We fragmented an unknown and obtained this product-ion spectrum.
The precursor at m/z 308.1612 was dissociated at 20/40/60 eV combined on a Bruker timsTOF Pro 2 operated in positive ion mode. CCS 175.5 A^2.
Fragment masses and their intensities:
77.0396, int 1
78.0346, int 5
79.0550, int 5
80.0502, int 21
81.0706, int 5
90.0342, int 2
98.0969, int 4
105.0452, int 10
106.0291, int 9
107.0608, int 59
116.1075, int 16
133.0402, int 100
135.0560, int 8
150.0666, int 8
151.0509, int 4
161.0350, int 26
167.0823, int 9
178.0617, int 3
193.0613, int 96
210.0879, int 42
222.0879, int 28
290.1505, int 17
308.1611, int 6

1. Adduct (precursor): [M+H]+
2. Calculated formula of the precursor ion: C15H22N3O4+
3. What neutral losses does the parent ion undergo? H2O (water) to 290.1505
4. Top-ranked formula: C15H21N3O4
5. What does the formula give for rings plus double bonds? 7
6. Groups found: ester; alcohol; methoxy; urea; pyridine
7. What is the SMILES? COC(=O)Cc1cccc(NC(=O)NCCC2(O)CCC2)n1
